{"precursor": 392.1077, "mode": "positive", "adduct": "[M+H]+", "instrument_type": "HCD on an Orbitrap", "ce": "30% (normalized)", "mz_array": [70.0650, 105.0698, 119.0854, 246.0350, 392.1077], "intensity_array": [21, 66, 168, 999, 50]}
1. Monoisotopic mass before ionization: 391.1009
2. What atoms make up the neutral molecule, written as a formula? C20H22ClNO3S
3. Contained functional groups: amide, sulfone, benzene ring, pyrrolidine, aryl chloride
4. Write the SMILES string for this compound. Cc1ccccc1CCC(=O)N1CCC(S(=O)(=O)c2ccc(Cl)cc2)C1
